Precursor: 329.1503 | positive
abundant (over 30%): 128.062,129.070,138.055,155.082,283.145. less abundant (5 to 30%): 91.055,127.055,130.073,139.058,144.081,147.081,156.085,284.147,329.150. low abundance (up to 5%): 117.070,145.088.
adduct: [M+H]+
formula: C18H20N2O4
fragments: 283.145 C17H19N2O2+, 155.082 C7H11N2O2+, 144.081 C10H10N+, 138.055 C7H8NO2+, 129.070 C10H9+, 128.062 C10H8+, 127.055 C10H7+, 91.055 C7H7+
smiles: CC(C)c1cc(C(=O)N2C(C(=O)O)CCC2c2ccccc2)no1
instrument: Bruker timsTOF Pro 2
collision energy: stepped 20/40/60 eV
ccs: 174.6
